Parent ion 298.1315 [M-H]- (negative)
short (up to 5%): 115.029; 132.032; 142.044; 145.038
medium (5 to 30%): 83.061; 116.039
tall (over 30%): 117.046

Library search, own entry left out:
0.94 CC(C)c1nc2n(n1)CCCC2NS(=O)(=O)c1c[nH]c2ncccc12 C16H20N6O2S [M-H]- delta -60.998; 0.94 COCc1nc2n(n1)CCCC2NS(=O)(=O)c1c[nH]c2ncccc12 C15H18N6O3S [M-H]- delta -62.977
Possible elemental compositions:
C15H17N5O2 (+1.8 ppm), C12H18FN5O3 (-2.0 ppm), C12H23F2NO3S (+7.0 ppm), C12H27ClNO3P (-9.8 ppm); 25 CHNOPSFCl formulas within 10 ppm
What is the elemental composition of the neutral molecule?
C15H17N5O2
What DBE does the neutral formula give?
10
Connectivity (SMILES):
CCCn1c(C)nnc1COC(=O)c1cccc2cn[nH]c12
Which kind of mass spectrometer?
Bruker timsTOF Pro 2
Which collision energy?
60 eV
CCS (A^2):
169.0
